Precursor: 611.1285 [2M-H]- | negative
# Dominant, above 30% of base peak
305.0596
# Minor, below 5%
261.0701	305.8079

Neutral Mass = 306.0674
Formula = C14H14N2O4S
Fragments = 261.0701 C13H13N2O2S-
Smiles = CC1(C(=O)O)CCN(C(=O)c2csc(-c3ccoc3)n2)C1
Instrument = Bruker timsTOF Pro 2
Collision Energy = 20 eV
Ccs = 224.7
